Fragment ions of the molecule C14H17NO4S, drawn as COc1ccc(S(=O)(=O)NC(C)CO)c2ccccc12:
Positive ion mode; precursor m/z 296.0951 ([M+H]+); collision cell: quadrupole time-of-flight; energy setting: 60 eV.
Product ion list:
mzs: [114.047,127.055,128.062,142.042,130.042,145.065,102.046,91.055]
intensities: [1.00,0.70,0.39,0.34,0.26,0.25,0.15,0.08]
ion: ["C9H6+","C10H7+","C10H8+","C10H6O+",null,"C10H9O+",null,null]
